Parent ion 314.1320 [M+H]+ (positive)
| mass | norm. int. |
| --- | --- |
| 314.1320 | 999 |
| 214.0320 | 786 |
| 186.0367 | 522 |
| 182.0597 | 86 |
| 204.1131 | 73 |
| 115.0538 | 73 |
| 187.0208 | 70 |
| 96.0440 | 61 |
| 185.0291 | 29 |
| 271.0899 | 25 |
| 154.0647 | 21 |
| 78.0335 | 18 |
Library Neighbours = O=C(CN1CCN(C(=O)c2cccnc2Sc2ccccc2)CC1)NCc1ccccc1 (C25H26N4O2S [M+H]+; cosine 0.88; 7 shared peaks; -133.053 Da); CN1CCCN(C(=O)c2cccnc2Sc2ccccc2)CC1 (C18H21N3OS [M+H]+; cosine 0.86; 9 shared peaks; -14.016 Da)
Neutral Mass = 313.1249
Candidate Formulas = C17H19N3OS (-0.5 ppm), C15H21FNO3P (+1.3 ppm), C19H20ClNO (+4.4 ppm); 16 CHNOPSFCl formulas within 5 ppm
Formula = C17H19N3OS
Fragments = 214.0320 C12H8NOS+; 204.1131 C11H14N3O+; 186.0367 C11H8NS+
Smiles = CN1CCN(C(=O)c2cccnc2Sc2ccccc2)CC1
Name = 1-methyl-4-{[2-(phenylsulfanyl)-3-pyridinyl]carbonyl}piperazine
Instrument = Orbitrap ID-X
Collision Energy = NCE 15/20/30/60 merged
